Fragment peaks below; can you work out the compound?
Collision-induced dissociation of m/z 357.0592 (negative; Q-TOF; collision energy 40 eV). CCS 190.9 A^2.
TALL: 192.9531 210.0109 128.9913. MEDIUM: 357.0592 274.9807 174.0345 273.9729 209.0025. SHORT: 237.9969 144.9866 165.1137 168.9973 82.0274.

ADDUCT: [M-H]-
FORMULA: C14H16ClFN4O2S
SMILES: O=S(=O)(Nc1ncn(C2CCCCC2)n1)c1cc(F)cc(Cl)c1
